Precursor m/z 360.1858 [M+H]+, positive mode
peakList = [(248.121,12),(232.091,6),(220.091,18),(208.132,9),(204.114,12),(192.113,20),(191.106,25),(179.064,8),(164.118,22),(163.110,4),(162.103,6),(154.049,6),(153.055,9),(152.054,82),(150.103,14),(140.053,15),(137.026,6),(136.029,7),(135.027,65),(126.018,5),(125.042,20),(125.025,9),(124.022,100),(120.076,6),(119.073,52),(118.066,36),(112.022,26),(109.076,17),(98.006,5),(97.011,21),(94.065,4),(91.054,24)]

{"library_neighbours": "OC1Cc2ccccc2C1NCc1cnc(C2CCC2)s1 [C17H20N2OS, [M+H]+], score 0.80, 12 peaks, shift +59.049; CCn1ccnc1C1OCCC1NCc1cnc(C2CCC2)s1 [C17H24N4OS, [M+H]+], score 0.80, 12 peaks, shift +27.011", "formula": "C18H25N5OS", "precursor_ion": "C18H26N5OS+", "smiles": "C1(c2ncc(CNC3CCC(=O)NC3c3cnn(CC)c3)s2)CCC1", "name": "(5R,6S)-5-{[(2-cyclobutyl-1,3-thiazol-5-yl)methyl]amino}-6-(1-ethyl-1H-pyrazol-4-yl)piperidin-2-one", "instrument": "Bruker timsTOF Pro 2", "collision_energy": "40 eV", "ccs": "189.4"}
